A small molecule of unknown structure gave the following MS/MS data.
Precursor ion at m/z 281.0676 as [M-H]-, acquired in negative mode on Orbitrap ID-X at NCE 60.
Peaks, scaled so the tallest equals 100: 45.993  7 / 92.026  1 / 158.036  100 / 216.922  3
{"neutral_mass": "282.0753", "precursor_ion": "C14H9N4O3-", "fragments": "158.036 C8H4N3O-; 45.993 NO2-", "formula": "C14H10N4O3", "rdbe": "12", "class": "Organoheterocyclic compounds > Benzimidazoles", "groups": "amide, nitro, benzene ring, imidazole", "smiles": "O=C(Nc1nc2ccccc2[nH]1)c1cccc([N+](=O)[O-])c1"}
